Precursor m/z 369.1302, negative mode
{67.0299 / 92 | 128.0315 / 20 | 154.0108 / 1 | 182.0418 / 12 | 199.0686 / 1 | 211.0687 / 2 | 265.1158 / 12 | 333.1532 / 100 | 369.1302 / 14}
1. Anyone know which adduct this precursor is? [M+Cl]-
2. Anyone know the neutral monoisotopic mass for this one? 334.1605
3. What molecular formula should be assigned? C17H20F2N4O
4. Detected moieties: amide, tertiary amine, benzene ring, piperidine, pyrazole, aryl fluoride
5. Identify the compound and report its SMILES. CC(C(=O)Nc1ccc(F)c(F)c1)N1CCCC(n2cccn2)C1
6. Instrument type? Orbitrap ID-X, MSn scans merged into one pseudo-MS2
7. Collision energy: NCE 15/20/40/60 merged
